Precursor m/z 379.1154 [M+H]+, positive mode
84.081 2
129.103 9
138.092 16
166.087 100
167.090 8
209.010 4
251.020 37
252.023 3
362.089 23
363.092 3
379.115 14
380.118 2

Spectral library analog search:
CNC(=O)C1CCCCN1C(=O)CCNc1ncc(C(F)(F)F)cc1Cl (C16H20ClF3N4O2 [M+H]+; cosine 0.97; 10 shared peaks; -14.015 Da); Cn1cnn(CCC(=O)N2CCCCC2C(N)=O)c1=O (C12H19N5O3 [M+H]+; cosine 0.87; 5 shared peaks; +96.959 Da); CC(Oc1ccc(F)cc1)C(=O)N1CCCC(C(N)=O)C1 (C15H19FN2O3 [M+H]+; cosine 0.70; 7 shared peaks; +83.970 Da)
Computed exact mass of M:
378.1070
Deduce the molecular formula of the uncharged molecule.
C15H18ClF3N4O2
Which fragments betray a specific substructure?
84.081 = tetrahydropyridinium (piperidine type)
Molecular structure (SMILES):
NC(=O)C1CCCCN1C(=O)CCNc1ncc(C(F)(F)F)cc1Cl
Substance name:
1-(3-{[3-chloro-5-(trifluoromethyl)pyridin-2-yl]amino}propanoyl)piperidine-2-carboxamide
Instrument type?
Bruker timsTOF Pro 2
Energy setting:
20 eV
CCS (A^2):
178.5
